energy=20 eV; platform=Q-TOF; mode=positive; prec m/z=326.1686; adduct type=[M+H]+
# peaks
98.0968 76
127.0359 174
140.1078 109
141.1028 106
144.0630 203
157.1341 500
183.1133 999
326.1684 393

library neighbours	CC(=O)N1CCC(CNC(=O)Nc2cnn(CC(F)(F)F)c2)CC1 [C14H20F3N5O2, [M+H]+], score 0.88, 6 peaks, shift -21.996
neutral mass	325.1602
candidate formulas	C16H21F2N3O2 (+3.5 ppm), C9H24N7O4P (-4.4 ppm), C12H28N3O3PS (+7.5 ppm), C9H18F3N9O (+8.3 ppm); 29 CHNOPSFCl formulas within 10 ppm
formula	C16H21F2N3O2
fragments	183.1133 C9H15N2O2+, 157.1341 C8H17N2O+, 144.0630 C7H8F2N+, 141.1028 C7H13N2O+, 140.1078 C8H14NO+, 127.0359 C7H5F2+, 98.0968 C6H12N+
smiles	CC(=O)N1CCC(CNC(=O)NCc2cc(F)ccc2F)CC1
